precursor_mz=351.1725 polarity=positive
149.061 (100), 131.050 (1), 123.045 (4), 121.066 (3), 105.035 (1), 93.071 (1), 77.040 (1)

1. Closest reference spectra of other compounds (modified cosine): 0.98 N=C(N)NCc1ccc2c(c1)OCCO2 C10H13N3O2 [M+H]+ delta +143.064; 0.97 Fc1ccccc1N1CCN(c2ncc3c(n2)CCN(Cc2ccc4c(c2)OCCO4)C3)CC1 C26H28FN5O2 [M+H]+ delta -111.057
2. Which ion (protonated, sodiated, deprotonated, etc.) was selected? [M+H]+
3. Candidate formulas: C18H23FN2O4 (+3.0 ppm), C13H21F3N6O2 (-7.4 ppm), C14H25F2N4O2P (-8.8 ppm); 54 CHNOPSFCl formulas within 10 ppm
4. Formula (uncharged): C18H23FN2O4
5. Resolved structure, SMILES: O=C(C1CC(F)CN1Cc1ccc2c(c1)OCCO2)N1CCOCC1
6. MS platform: Bruker timsTOF Pro 2
7. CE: 40 eV
8. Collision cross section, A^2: 177.2
